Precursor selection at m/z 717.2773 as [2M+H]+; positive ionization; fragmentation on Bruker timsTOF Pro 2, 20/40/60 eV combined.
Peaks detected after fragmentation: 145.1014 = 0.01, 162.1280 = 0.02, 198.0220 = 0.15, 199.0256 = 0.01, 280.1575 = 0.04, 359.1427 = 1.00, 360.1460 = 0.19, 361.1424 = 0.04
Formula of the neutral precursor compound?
C19H22N2O3S
Annotate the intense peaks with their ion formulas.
359.1427 C19H23N2O3S+, 198.0220 C8H8NO3S+
Deduced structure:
CC1C(c2ccccc2)CCN1C(=O)c1ccc(NS(C)(=O)=O)cc1
